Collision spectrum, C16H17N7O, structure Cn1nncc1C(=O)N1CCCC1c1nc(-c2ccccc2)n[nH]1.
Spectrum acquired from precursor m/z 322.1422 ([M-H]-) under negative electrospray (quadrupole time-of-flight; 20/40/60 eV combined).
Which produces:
{"data": [[125.0465, 41], [184.0883, 415], [196.0882, 389], [239.0943, 193], [322.1424, 999]]}
CCS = 177.8
